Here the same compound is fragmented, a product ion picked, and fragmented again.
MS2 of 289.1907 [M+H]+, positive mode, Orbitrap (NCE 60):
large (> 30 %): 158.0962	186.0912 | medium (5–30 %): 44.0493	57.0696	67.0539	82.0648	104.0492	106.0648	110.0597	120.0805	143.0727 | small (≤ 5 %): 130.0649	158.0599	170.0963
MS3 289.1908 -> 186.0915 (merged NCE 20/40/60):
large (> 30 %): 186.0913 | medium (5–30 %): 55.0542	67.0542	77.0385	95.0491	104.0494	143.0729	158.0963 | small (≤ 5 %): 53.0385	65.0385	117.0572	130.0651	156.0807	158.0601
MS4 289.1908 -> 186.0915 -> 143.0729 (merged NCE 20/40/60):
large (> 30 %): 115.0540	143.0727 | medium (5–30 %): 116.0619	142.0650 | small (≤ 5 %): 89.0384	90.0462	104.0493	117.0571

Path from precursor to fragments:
C17H25N2O2+ -(C5H13NO)-> C12H12NO+ -(C2H3O)-> C10H9N+
MolecularFormula: C17H24N2O2. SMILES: CC(C)(C)OC(=O)C12CNCC1CN(c1ccccc1)C2. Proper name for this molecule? tert-Butyl (3aR,6aR)-2-phenylhexahydropyrrolo[3,4-c]pyrrole-3a(1H)-carboxylate.
